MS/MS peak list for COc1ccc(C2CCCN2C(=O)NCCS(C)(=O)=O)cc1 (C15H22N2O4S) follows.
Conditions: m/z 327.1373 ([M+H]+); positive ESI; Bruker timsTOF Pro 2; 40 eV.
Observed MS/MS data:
+++ (> 30 %) | 70.065 161.097
++ (5–30 %) | 91.055 107.016 107.049 119.050 121.065 124.043 129.070 135.045 146.073 150.022
